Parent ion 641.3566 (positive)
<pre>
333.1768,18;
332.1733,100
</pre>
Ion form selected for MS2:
[2M+Na]+
Which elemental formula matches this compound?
C19H23N3O
Instrument:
Bruker timsTOF Pro 2
Energy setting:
20 eV
CCS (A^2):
250.4
